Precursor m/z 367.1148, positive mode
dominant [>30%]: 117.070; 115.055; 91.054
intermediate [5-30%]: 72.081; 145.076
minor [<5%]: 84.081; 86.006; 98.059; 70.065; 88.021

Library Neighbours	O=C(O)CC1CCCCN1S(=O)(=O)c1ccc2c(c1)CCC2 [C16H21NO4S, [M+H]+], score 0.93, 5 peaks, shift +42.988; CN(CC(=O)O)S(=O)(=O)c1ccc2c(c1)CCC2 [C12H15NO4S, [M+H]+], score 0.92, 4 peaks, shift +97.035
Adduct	[M+H]+
Formula	C17H22N2O3S2
Fragments	117.070 C9H9+; 115.055 C9H7+; 91.054 C7H7+; 84.081 C5H10N+; 72.081 C4H10N+
Diagnostic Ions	91.054 = benzyl/tropylium
Rdbe	8
Smiles	CN(C(=O)C1CSCN1S(=O)(=O)c1ccc2c(c1)CCC2)C1CC1
Instrument	Bruker timsTOF Pro 2
Collision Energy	60 eV
Ccs	182.9
